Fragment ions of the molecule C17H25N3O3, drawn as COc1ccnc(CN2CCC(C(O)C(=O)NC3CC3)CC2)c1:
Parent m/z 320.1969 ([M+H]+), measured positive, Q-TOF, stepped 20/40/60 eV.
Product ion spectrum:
BIG PEAKS: [320.1978; 235.1451]
MID-SIZE PEAKS: [126.0919; 110.0606; 98.0969; 122.0607; 123.0682; 233.1298; 263.1394; 108.0812]
SMALL PEAKS: [211.1445; 203.1182]
